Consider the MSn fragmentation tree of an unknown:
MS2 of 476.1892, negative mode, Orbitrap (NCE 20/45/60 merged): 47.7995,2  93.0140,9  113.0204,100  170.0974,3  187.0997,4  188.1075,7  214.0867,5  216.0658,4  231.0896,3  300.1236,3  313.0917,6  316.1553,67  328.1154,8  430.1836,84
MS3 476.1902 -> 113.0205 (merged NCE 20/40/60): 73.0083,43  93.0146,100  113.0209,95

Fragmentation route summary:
C25H28F2NO6- -(C19H25NO6)-> C6H3F2-
1. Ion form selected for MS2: [M+HCOO]-
2. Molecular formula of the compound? C24H27F2NO4
3. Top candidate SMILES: CC1=C(C(=O)OCC2CCCO2)C(c2ccc(F)c(F)c2)C2=C(CC(C)(C)CC2=O)N1
